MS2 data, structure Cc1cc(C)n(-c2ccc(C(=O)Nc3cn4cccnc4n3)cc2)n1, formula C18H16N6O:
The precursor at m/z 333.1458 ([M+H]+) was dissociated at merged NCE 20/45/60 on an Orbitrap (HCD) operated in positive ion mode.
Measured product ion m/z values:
faint: m/z 97.0398, 103.0543, 128.0620, 144.0810, 156.0682, 172.0997, 173.1073
moderate: m/z 81.0447, 106.0400, 130.0652, 133.0508, 171.0918
intense: m/z 161.0456, 199.0865, 333.1457
